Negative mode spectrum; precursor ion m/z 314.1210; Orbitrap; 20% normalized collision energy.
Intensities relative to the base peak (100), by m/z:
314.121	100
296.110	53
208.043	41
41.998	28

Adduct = [M-H]-
Formula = C18H21NO2S
Fragments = 296.110 C18H18NOS-; 208.043 C10H10NO2S-; 41.998 CNO-
Neutral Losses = H2O (water) to 296.110
Name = N-[(4-hydroxy-4,5,6,7-tetrahydro-1-benzothiophen-4-yl)methyl]-2-(3-methylphenyl)acetamide
Smiles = Cc1cccc(CC(=O)NCC2(O)CCCc3sccc32)c1
